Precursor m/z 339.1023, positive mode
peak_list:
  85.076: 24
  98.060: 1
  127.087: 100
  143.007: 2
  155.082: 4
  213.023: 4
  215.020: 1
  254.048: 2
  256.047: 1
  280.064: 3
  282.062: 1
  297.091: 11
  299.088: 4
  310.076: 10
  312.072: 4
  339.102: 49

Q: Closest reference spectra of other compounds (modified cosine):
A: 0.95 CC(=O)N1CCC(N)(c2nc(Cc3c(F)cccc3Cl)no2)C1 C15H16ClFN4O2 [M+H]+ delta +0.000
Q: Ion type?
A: [M+H]+
Q: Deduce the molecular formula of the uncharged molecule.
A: C15H16ClFN4O2
Q: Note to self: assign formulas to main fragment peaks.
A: 297.091 C13H15ClFN4O+; 127.087 C6H11N2O+; 85.076 C4H9N2+
Q: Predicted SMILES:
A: CC(=O)N1CCC(N)(c2nc(Cc3cccc(Cl)c3F)no2)C1
Q: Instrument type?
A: Bruker timsTOF Pro 2
Q: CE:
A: 20 eV
Q: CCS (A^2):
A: 165.5
